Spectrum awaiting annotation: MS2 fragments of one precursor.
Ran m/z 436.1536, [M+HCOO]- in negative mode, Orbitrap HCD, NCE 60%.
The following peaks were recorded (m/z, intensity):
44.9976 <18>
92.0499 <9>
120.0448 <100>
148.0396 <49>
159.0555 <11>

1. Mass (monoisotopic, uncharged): 391.1566
2. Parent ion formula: C20H26N3O6S-
3. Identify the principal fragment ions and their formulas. 159.0555 C9H7N2O-, 148.0396 C8H6NO2-, 120.0448 C7H6NO-
4. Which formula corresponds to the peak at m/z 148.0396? C8H6NO2-
5. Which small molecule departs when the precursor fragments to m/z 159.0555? C11H19NO5S
6. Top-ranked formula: C19H25N3O4S
7. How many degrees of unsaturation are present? 9
8. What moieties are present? amide, tertiary amine, thioether, benzene ring, morpholine
9. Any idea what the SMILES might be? O=C(Cn1c(=O)oc2ccccc21)NCC1(N2CCOCC2)CCSCC1
